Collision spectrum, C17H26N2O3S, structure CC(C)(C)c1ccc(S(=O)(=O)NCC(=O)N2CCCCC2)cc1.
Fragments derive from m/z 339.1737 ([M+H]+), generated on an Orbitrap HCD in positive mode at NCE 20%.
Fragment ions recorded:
86.096 8 C5H12N+
112.076 7 C6H10NO+
181.068 4 C10H13OS+
197.063 2 C10H13O2S+
205.064 5 C7H13N2O3S+
293.168 3 C16H25N2OS+
321.163 15 C17H25N2O2S+
339.173 100 C17H27N2O3S+
